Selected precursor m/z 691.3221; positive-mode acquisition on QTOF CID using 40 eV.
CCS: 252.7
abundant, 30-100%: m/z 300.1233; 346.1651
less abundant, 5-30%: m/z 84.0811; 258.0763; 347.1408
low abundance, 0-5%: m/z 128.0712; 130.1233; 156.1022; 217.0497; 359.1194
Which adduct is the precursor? [2M+H]+. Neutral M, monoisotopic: 345.1576. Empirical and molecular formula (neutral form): C19H23NO5. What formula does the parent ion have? C38H47N2O10+. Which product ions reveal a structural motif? 84.0811 = tetrahydropyridinium (piperidine type). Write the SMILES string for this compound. CCOC1CCCN(C(=O)Cc2cc(=O)oc3cc(OC)ccc23)C1.
